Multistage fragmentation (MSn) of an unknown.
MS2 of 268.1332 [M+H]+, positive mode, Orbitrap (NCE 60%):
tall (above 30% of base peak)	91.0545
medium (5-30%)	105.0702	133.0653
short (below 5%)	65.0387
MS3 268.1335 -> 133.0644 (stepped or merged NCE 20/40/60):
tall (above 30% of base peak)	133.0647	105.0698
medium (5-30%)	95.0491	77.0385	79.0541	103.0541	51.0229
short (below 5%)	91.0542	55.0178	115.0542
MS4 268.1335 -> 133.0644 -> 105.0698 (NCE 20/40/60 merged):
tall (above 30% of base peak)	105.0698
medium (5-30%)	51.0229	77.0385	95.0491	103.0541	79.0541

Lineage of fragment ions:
C17H18NO2+ -(C8H9NO)-> C9H9O+ -(CO)-> C8H9+
1. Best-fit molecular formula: C17H17NO2
2. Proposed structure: O=C(NCc1ccccc1)C1CCOc2ccccc21
